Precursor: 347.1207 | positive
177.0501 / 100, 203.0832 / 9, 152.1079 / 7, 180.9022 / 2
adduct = [M+H]+
neutral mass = 346.1129
formula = C18H16F2N2O3
fragments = 177.0501 C11H7F2+
groups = amide, lactam, benzene ring, aryl fluoride
smiles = O=C1CCN(C(=O)c2ccc(Oc3ccc(F)c(F)c3)cc2)CCN1
instrument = Bruker timsTOF Pro 2
collision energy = 60 eV
ccs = 204.7
